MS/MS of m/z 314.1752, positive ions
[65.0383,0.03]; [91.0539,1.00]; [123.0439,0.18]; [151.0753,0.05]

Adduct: [M+H]+
Neutral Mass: 313.1678
Formula: C19H23NO3
Fragments: 151.0753 C9H11O2+, 91.0539 C7H7+
Smiles: c1c(CC(=O)NCc2ccccc2)ccc(OCC)c1OCC
Instrument: Orbitrap ID-X
Collision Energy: 60% (normalized)
